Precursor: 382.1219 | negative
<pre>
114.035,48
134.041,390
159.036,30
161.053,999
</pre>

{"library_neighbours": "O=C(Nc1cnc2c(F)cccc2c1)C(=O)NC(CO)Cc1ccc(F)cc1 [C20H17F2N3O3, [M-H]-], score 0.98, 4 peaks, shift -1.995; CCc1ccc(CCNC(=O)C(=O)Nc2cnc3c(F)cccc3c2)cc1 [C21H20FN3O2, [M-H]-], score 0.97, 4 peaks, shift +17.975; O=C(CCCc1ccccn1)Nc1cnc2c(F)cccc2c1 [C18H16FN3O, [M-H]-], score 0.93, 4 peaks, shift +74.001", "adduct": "[M-H]-", "formula": "C20H18FN3O4", "fragments": "161.053 C9H6FN2-; 159.036 C9H4FN2-; 114.035 C8H4N-", "smiles": "O=C(Nc1cnc2c(F)cccc2c1)C(=O)NC(CO)Cc1ccc(O)cc1", "instrument": "Bruker timsTOF Pro 2", "collision_energy": "60 eV", "ccs": "192.7"}
